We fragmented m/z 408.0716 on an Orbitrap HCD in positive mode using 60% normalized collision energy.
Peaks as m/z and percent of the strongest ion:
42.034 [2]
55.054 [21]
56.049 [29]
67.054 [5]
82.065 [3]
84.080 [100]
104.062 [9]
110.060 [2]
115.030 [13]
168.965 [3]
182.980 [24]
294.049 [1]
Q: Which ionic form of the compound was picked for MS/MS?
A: [M+H]+
Q: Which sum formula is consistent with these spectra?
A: C18H19BrFN3O2
Q: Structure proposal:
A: O=C(CCc1ccccc1Br)N1CCC(Oc2ncc(F)cn2)CC1
